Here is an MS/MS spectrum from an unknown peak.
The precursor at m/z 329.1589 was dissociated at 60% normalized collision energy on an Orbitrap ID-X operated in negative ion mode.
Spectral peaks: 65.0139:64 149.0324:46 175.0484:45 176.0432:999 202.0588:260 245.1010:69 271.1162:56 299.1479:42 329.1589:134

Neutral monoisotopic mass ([M-H]-): 329.1589 + 1.0073 = 330.1662 Da
20 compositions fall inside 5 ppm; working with C15H21F3N4O (-1.7 ppm; RDBE 6).
Main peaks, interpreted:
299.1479 C14H18F3N4-, loss of formaldehyde (CH2O)
271.1162 C12H14F3N4-, loss of C3H6O
245.1010 C10H12F3N4-, loss of C5H8O
202.0588 C8H7F3N3-, loss of C7H13NO
176.0432 C6H5F3N3-, loss of C9H15NO
175.0484 C7H6F3N2-, loss of C8H14N2O
149.0324 C5H4F3N2-, loss of C10H16N2O
ID: N(c1cc(C(F)(F)F)nc(C)n1)C1CCN(C2CCOCC2)C1  FORMULA: C15H21F3N4O
